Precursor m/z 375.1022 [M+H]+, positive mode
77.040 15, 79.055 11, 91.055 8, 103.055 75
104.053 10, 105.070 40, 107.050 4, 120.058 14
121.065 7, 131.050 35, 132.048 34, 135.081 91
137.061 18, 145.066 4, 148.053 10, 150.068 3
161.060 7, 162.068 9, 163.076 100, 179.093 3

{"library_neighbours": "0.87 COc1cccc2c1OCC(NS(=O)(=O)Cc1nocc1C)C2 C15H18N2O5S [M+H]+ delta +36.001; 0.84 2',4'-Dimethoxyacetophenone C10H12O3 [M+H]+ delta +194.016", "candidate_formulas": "C10H18Cl2F2N8O (+0.1 ppm), C18H18N2O5S (+3.4 ppm), C16H20F2N2O2S2 (+4.0 ppm), C8H19F4N4O6P (-7.8 ppm), C12H23FN2O6S2 (-8.6 ppm); 149 CHNOPSFCl formulas within 10 ppm", "formula": "C18H18N2O5S", "diagnostic_ions": "91.055 = benzyl/tropylium; 77.040 = phenyl", "groups": "methoxy, sulfonamide, benzene ring", "smiles": "COc1cccc2c1OCC(NS(=O)(=O)Cc1noc3ccccc13)C2", "instrument": "Bruker timsTOF Pro 2", "collision_energy": "40 eV", "ccs": "176.7"}
